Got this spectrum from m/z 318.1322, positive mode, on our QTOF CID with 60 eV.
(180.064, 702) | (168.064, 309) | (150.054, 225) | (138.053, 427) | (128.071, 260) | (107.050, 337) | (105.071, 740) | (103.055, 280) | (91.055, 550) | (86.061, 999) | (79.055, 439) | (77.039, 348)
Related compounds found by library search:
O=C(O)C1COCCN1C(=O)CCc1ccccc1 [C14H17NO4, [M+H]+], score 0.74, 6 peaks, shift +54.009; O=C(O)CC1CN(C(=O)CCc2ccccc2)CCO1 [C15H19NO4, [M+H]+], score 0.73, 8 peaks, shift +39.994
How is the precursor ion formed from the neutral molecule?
[M+H]+
Mass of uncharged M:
317.1239
Give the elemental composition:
C15H18F3NO3
Groups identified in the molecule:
amide, alcohol, benzene ring, pyrrolidine, trifluoromethyl
Connectivity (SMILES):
Cc1cccc(C)c1OCC(=O)N1CCC(O)(C(F)(F)F)C1
Compound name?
2-(2,6-dimethylphenoxy)-1-[3-hydroxy-3-(trifluoromethyl)pyrrolidin-1-yl]ethan-1-one
